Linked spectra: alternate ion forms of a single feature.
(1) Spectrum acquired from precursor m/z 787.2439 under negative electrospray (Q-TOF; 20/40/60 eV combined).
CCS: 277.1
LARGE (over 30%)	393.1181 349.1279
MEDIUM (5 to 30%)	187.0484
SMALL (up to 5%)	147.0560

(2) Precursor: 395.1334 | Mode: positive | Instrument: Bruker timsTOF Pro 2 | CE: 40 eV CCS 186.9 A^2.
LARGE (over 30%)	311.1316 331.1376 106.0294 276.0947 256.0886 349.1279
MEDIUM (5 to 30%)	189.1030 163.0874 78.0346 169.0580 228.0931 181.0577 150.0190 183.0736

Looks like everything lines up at 394.1256 from 787.2439 as [2M-H]-, 394.1261 from 395.1334 as [M+H]+ neutral.
Formula	C18H17F3N4O3
Fragments	from the [2M-H]- precursor, 393.1181 C18H16F3N4O3-, 147.0560 C8H7N2O-
Smiles	O=C(O)c1ccc(C(=O)N2CCCN(c3ccc(C(F)(F)F)cn3)CC2)cn1
